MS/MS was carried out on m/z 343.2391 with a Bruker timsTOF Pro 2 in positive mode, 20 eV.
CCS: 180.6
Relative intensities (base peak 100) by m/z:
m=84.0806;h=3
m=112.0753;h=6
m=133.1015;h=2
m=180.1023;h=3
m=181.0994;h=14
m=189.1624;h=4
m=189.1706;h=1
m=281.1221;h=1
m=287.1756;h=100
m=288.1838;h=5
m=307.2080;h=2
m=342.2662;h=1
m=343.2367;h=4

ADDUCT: [M+H-NH3]+
FORMULA: C21H33N3O2
SMILES: Cc1cc(C(C)(C)C)cc(C)c1CCNC(=O)C1CCN(C(N)=O)CC1
